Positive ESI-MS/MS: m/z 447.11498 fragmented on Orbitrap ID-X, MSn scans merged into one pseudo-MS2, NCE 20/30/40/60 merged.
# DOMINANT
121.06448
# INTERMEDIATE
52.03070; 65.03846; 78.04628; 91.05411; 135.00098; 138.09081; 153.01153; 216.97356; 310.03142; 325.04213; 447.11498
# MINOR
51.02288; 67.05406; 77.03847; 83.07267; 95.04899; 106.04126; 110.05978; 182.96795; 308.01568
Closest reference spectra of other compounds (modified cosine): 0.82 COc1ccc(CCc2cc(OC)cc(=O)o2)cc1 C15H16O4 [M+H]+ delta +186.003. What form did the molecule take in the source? [M+H]+. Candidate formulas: C11H26Cl2F2N6O4S (-1.0 ppm), C20H22N4O4S2 (-1.2 ppm), C13H25F3O11S (+1.7 ppm), C14H25Cl2F5N4S (-4.5 ppm); 171 CHNOPSFCl formulas within 5 ppm. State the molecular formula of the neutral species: C20H22N4O4S2. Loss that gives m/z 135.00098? C14H20N2O4S. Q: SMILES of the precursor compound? COc1cccc(CNC(=O)C2CCCN(S(=O)(=O)c3cccc4nsnc34)C2)c1.
